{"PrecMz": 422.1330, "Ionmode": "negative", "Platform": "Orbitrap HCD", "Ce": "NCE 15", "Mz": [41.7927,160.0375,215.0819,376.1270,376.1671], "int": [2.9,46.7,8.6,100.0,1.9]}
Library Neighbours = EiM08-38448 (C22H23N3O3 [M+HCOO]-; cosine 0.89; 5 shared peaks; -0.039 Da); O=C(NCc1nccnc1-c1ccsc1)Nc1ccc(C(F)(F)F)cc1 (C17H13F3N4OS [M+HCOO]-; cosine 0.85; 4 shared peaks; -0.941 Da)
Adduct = [M+HCOO]-
Candidate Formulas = C9H25ClFN9S2 (+0.3 ppm), C19H18F3N3O2 (-0.8 ppm), C12H27NO10S (-2.0 ppm), C10H21F2N5O8 (-2.7 ppm), C14H27ClF2NO4P (+3.6 ppm); 51 CHNOPSFCl formulas within 5 ppm
Formula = C19H18F3N3O2
Fragments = 376.1270 C19H17F3N3O2-, 215.0819 C12H11N2O2-, 160.0375 C7H5F3N-
Neutral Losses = CH2O2 (formic acid from the adduct) to 376.1270
Smiles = O=C(NCC1CC(=O)N(c2ccccc2)C1)Nc1ccccc1C(F)(F)F
